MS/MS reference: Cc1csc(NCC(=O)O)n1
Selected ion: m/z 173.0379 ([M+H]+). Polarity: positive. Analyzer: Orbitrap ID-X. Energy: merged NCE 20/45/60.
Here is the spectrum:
strong (>30%): 100.021 [C4H6NS+] 127.032 [C5H7N2S+] 173.038 [C6H9N2O2S+]
medium (5-30%): 44.979 73.010 97.007 114.024 [C4H6N2S+]
